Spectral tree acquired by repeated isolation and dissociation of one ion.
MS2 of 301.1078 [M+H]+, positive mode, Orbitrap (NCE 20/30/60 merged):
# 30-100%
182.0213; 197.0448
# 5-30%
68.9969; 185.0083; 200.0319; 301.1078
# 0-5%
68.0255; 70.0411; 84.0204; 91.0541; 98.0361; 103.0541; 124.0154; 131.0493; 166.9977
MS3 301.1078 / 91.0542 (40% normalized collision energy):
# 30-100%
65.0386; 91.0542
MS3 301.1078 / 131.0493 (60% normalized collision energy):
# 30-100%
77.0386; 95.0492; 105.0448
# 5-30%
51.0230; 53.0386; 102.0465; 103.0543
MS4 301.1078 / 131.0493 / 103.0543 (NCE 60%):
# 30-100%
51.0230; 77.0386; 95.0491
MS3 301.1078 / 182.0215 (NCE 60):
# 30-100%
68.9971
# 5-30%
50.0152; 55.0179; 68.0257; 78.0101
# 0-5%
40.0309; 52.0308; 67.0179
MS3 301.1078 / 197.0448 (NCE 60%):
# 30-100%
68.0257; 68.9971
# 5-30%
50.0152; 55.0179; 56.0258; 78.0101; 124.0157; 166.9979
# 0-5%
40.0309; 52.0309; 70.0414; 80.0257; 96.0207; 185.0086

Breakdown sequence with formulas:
C17H17O5+, minus C8H10O4 gives C9H7O+, minus CO gives C8H7+
C17H17O5+, minus C9H11 gives C8H6O5+
C17H17O5+, minus C8H8 gives C9H9O5+
- what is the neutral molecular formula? C17H16O5
- Name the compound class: Linear 1,3-diarylpropanoids / Cinnamylphenols
- Candidate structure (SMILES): COc1cc(O)c(O)c(OC)c1C(=O)C=Cc1ccccc1
